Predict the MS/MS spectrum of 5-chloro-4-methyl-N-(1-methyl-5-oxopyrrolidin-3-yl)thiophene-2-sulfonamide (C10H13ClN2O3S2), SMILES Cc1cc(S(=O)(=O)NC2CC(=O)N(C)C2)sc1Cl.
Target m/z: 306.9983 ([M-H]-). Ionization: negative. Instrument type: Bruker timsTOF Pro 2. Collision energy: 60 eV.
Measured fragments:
**Large** 130.9729 [C5H4ClS-],77.9658 [NO2S-]
**Medium** 111.0572 [C5H7N2O-],110.0069,108.9993,97.0120 [C5H5S-],96.0329 [C4H4N2O-]
**Small** 173.9687 [C5H4NO2S2-],111.0144,94.9963 [C5H3S-],80.9803 [C4HS-],79.9721 [C4S-]
Ion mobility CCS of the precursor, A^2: 166.8
